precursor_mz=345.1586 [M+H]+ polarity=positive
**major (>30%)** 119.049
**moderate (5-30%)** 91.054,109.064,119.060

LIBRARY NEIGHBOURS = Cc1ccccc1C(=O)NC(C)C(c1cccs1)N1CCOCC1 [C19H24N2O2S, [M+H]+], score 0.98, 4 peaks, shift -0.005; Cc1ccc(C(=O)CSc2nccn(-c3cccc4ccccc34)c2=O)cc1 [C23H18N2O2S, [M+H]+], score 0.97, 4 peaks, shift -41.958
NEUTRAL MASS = 344.1525
CANDIDATE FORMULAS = C14H21F5N2O2 (-2.9 ppm), C22H20N2O2 (-3.4 ppm), C15H25N2O5P (+3.5 ppm), C13H27F2N2O2PS (+4.2 ppm); 31 CHNOPSFCl formulas within 5 ppm
FORMULA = C22H20N2O2
GROUPS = amide; benzene ring
SMILES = Cc1ccc(C(=O)Nc2cccc(NC(=O)c3ccc(C)cc3)c2)cc1
INSTRUMENT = Orbitrap ID-X
COLLISION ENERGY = NCE 60
